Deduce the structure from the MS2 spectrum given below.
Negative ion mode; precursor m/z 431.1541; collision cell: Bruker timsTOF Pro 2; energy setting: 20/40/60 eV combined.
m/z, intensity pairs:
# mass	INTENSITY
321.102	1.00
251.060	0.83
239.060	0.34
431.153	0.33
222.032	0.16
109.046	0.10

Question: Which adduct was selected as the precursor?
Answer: [M-H]-
Question: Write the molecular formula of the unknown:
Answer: C23H26ClFN2O3
Question: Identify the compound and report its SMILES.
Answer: O=C(NC1CCOC1c1ccc(Cl)cc1)N1CCC(O)(Cc2ccc(F)cc2)CC1
